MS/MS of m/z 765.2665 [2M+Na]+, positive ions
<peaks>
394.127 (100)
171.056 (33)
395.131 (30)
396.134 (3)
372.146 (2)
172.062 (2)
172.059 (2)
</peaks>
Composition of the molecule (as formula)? C21H17N5O2
What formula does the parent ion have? C42H34N10NaO4+
MS2 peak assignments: 394.127 C21H17N5NaO2+; 171.056 C10H7N2O+
Putative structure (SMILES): Cc1cc(Oc2ncccn2)ccc1NC(=O)c1ccn(-c2ccccc2)n1
What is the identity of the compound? N-[2-methyl-4-(pyrimidin-2-yloxy)phenyl]-1-phenyl-1H-pyrazole-3-carboxamide
Instrument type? Bruker timsTOF Pro 2
Energy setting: 60 eV
CCS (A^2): 284.9
